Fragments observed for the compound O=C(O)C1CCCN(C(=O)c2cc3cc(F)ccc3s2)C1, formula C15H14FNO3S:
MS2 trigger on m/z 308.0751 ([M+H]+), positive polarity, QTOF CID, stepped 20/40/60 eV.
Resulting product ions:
107.0300:0.24
151.0022:0.23 (C8H4FS+)
178.9970:1.00 (C9H4FOS+)
262.0705:0.03 (C14H13FNOS+)
290.0650:0.14 (C15H13FNO2S+)
308.0763:0.14 (C15H15FNO3S+)
